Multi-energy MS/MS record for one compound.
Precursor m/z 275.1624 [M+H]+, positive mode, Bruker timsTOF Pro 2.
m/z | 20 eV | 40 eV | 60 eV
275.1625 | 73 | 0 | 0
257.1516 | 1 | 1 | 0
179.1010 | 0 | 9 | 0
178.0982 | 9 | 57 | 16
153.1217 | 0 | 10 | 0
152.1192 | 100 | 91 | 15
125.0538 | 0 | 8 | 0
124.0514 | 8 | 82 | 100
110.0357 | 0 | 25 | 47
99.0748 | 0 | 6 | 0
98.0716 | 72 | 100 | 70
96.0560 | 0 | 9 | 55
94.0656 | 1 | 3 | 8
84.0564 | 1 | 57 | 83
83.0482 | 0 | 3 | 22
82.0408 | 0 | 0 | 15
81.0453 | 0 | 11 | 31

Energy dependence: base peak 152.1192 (C8H14N3+) at low CE -> 124.0514 (C5H6N3O+) at high CE.
Q: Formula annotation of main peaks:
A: 178.0982 C9H12N3O+, 152.1192 C8H14N3+, 124.0514 C5H6N3O+, 110.0357 C4H4N3O+, 98.0716 C4H8N3+, 96.0560 C4H6N3+, 84.0564 C3H6N3+, 82.0408 C3H4N3+
Q: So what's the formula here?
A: C13H18N6O
Q: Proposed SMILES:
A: Cn1ccc(NC(=O)Nc2cc(C3CCCC3)[nH]n2)n1
